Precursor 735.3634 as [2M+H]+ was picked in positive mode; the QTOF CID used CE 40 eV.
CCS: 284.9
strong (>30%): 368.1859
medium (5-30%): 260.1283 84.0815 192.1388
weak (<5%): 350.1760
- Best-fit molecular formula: C22H25NO4
- Which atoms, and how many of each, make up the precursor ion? C44H51N2O8+
- Major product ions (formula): 368.1859 C22H26NO4+, 350.1760 C22H24NO3+, 260.1283 C15H18NO3+, 192.1388 C12H18NO+, 84.0815 C5H10N+
- Rings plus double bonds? 11
- What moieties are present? carboxylic acid; amide; benzene ring; piperidine
- Assigned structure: O(c1ccc(C)cc1)C1CCN(C(=O)CCc2ccc(C(=O)O)cc2)CC1
- Molecule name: 4-{3-[4-(4-methylphenoxy)piperidin-1-yl]-3-oxopropyl}benzoic acid
